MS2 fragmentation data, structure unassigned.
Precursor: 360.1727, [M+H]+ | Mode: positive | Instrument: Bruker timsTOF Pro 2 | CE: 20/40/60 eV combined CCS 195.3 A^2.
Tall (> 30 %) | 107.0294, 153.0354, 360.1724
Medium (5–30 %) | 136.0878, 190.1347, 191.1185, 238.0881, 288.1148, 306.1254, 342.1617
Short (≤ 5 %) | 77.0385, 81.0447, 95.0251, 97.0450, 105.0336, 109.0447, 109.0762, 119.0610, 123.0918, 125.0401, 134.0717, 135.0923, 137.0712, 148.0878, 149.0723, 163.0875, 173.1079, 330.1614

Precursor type [M+H]+; M(neutral) = 360.1727 - 1.0073 = 359.1654 Da.
Entry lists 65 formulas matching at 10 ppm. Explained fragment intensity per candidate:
C12H22FN9OS +0.6 ppm, 92%
C19H22FN3O3 +2.5 ppm, 96%
C13H23FN7O2P +5.4 ppm, 89%
Going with C19H22FN3O3 here - most fragments fit it, +2.5 ppm off, RDBE 10.
Explaining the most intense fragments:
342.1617 C19H21FN3O2+, loss of water (H2O)
306.1254 C15H17FN3O3+, loss of C4H6
288.1148 C15H15FN3O2+, loss of C4H8O
238.0881 C12H13FNO3+, loss of C7H10N2
153.0354 C8H6FO2+, loss of C11H17N3O
125.0401 C7H6FO+, loss of C12H17N3O2
109.0447 C7H6F+, loss of C12H17N3O3; fluorobenzyl
107.0294 C7H4F+, loss of C12H19N3O3
97.0450 C6H6F+, loss of C13H17N3O3
Everything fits N-[(2R,3S)-2-[1-(cyclopropylmethyl)-1H-pyrazol-4-yl]oxolan-3-yl]-3-fluoro-4-(hydroxymethyl)benzamide, C19H22FN3O3, SMILES c1c(C(=O)NC2CCOC2c2cnn(CC3CC3)c2)ccc(CO)c1F.
